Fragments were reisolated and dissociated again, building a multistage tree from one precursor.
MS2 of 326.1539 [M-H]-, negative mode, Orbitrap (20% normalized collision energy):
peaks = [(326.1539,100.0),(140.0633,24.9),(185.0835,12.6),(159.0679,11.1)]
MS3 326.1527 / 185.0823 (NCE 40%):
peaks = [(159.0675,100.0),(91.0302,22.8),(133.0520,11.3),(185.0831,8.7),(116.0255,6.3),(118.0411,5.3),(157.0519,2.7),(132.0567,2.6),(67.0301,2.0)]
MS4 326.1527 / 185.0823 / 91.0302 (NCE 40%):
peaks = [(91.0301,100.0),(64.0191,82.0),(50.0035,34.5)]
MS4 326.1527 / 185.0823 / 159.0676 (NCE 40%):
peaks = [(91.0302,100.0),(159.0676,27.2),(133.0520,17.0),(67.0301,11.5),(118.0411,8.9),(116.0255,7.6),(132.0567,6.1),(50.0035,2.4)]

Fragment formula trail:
C16H17FN7-, minus C6H8FN3 gives C10H9N4-, minus C5H6N2 gives C5H3N2-
C16H17FN7-, minus C6H8FN3 gives C10H9N4-, minus C2H2 gives C8H7N4-
What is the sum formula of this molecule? C16H18FN7. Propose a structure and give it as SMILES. c1(CC)ncnc(N2CCN(c3ncnc4cc[nH]c34)CC2)c1F.
